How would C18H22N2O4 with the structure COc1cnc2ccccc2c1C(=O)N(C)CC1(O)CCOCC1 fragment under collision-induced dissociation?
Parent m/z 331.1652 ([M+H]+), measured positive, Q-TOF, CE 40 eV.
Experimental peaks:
130.066 | 27
143.037 | 164
145.053 | 103
158.061 | 264
160.076 | 503
172.040 | 31
186.056 | 999
215.082 | 31
217.098 | 50
231.114 | 25
313.156 | 27
331.168 | 214
